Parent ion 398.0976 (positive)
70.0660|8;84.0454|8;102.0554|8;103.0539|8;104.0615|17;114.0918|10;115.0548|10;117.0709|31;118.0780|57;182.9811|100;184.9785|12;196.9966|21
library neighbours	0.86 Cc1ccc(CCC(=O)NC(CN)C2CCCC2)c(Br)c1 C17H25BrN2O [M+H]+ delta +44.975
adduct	[M+H]+
formula	C18H24BrNO4
precursor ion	C18H25BrNO4+
smiles	O=C(CCc1ccc(Br)c(C)c1)N(CCC(=O)O)C1CCOCC1
instrument	Bruker timsTOF Pro 2
collision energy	60 eV
